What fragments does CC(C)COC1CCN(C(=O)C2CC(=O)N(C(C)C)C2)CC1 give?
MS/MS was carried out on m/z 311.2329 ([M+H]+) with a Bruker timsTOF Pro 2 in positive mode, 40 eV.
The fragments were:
(72.081,100.0) [C4H10N+]
(82.066,5.1) [C5H8N+]
(84.045,30.5) [C4H6NO+]
(84.081,75.1) [C5H10N+]
(96.045,8.7) [C5H6NO+]
(100.040,13.6) [C4H6NO2+]
(110.061,4.4) [C6H8NO+]
(112.040,37.2) [C5H6NO2+]
(124.040,18.0) [C6H6NO2+]
(137.060,4.1) [C8H9O2+]
(138.093,47.5) [C8H12NO+]
(141.067,24.2) [C6H9N2O2+]
(153.067,36.0) [C7H9N2O2+]
(158.156,4.9) [C9H20NO+]
(166.087,31.1) [C9H12NO2+]
(184.098,20.0) [C9H14NO3+]
(195.113,29.1) [C10H15N2O2+]
(212.164,16.9) [C12H22NO2+]
(237.162,4.9) [C13H21N2O2+]
(240.159,79.4) [C13H22NO3+]
